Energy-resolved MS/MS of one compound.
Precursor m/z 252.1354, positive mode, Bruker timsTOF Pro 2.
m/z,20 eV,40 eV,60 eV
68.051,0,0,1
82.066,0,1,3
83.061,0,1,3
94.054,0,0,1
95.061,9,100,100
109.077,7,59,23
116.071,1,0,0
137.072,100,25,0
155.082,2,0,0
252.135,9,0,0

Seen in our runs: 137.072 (C7H9N2O+) tops the low-energy scan, 95.061 (C5H7N2+) tops the high-energy scan.
ADDUCT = [M+H]+
FRAGMENTS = 137.072 C7H9N2O+, 109.077 C6H9N2+, 95.061 C5H7N2+
FORMULA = C12H17N3O3
SMILES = Cn1ccc(CCC(=O)N2CCCC2C(=O)O)n1
